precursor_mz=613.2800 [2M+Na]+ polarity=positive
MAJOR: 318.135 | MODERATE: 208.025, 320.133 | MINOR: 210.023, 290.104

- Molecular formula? C15H22ClN3O
- Which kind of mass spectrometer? Bruker timsTOF Pro 2
- Collision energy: 60 eV
- CCS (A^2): 253.5
